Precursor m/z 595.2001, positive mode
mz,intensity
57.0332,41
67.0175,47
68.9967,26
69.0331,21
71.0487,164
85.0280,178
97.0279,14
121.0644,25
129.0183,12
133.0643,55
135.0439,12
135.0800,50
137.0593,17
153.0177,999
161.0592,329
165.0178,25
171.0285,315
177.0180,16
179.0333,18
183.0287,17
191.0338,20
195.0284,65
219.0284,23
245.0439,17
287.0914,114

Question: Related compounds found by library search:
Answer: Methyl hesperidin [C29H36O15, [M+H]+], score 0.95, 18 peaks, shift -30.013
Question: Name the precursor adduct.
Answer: [M+H]+
Question: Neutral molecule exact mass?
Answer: 594.1949
Question: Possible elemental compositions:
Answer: C18H34ClF6N6O5P (+1.2 ppm), C22H27FN10O9 (-3.1 ppm), C28H34O14 (-3.4 ppm); 387 CHNOPSFCl formulas within 5 ppm
Question: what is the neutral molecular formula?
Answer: C28H34O14
Question: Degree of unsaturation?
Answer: 12
Question: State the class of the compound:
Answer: Flavonoids
Question: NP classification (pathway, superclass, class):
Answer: Shikimates and Phenylpropanoids > Flavonoids
Question: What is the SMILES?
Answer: COc1ccc(C2CC(=O)c3c(O)cc(OC4OC(CO)C(O)C(O)C4OC4OC(C)C(O)C(O)C4O)cc3O2)cc1
Question: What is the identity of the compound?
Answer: Poncirin
Question: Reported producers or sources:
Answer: Citrus maxima, Citrus trifoliata, Citrus reticulata, Citrus deliciosa and others
Question: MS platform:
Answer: Orbitrap ID-X
Question: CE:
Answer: NCE 60
